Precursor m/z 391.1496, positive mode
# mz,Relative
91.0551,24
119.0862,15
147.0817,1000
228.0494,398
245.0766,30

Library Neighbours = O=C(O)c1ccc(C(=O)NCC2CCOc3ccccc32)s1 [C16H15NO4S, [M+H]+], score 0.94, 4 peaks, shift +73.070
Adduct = [M+H]+
Formula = C20H23FN2O3S
Precursor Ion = C20H24FN2O3S+
Fragments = 228.0494 C10H11FNO2S+
Smiles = O=S1(=O)CCCN1c1ccc(CNC2CCCOc3ccccc32)cc1F
Instrument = Bruker timsTOF Pro 2
Collision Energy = 20 eV
Ccs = 193.9
